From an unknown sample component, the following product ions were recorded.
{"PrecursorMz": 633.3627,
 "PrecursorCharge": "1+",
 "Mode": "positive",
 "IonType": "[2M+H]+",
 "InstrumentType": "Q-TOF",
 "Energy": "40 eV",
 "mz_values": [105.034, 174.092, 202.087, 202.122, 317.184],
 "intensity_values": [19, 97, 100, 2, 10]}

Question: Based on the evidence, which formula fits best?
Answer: C18H24N2O3
Question: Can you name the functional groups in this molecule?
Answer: amide, alcohol, benzene ring, piperidine, pyrrolidine
Question: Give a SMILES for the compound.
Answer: C(=O)(C1CCCN1C(=O)c1ccccc1)N1CCC(CO)CC1
